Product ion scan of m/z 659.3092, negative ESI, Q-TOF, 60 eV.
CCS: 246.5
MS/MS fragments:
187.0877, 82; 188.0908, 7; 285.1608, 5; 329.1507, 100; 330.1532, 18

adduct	[2M-H]-
neutral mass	330.1580
fragments	329.1507 C18H21N2O4-, 285.1608 C17H21N2O2-, 187.0877 C11H11N2O-
formula	C18H22N2O4
rdbe	9
smiles	CCn1cc(C(=O)NC2(CC(=O)O)CCOCC2)c2ccccc21
